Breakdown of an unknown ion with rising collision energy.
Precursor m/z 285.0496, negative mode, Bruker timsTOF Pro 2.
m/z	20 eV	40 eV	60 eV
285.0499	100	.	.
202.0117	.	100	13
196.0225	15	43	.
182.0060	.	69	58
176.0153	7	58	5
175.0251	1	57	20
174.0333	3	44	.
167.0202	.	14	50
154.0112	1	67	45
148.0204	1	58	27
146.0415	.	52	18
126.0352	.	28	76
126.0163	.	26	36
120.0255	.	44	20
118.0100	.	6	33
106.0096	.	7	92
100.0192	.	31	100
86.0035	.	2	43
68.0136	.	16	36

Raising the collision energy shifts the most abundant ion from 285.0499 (C12H8F3N2O3-) to 100.0192 (C7H2N-).
Q: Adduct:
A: [M-H]-
Q: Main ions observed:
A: 202.0117 C8H3F3NO2-, 182.0060 C8H2F2NO2-, 176.0153 C9H3FNO2-, 175.0251 C7H4F3NO-, 154.0112 C7H2F2NO-, 126.0163 C6H2F2N-, 100.0192 C7H2N-, 86.0035 C6N-
Q: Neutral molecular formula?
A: C12H9F3N2O3
Q: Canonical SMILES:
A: C(F)(F)(F)c1cc(NC(=O)Cc2ccon2)ccc1O
Q: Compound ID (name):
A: N-[4-hydroxy-3-(trifluoromethyl)phenyl]-2-(1,2-oxazol-3-yl)acetamide
